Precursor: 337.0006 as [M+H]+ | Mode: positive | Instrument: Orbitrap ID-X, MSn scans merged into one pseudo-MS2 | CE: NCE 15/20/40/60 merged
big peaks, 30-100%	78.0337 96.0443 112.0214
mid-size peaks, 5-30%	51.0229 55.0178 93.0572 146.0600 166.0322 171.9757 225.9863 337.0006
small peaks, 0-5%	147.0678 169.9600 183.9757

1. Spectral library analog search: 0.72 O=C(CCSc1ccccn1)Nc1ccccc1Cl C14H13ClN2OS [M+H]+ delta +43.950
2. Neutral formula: C14H13BrN2OS
3. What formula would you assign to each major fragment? 225.9863 C9H9BrNO+, 112.0214 C5H6NS+, 78.0337 C5H4N+
4. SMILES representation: Brc1ccc(NC(=O)CCSc2ccccn2)cc1
